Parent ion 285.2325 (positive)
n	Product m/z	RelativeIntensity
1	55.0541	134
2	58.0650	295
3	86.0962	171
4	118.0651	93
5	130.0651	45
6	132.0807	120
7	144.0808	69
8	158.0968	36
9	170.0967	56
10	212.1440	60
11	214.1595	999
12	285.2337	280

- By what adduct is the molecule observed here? [M+H]+
- What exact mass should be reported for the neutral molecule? 284.2252
- Which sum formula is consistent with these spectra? C19H28N2
- What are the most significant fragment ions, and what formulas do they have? 214.1595 C15H20N+; 212.1440 C15H18N+; 170.0967 C12H12N+; 144.0808 C10H10N+; 130.0651 C9H8N+; 86.0962 C5H12N+; 58.0650 C3H8N+; 55.0541 C4H7+
- Which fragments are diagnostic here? 130.0651 = indolylmethyl (quinolinium); 58.0650 = dimethyliminium
- Putative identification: Iprindole
- In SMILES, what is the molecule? CN(C)CCCn1c2c(c3ccccc31)CCCCCC2
- Instrument: Orbitrap ID-X
- CE: stepped or merged NCE 20/30/60
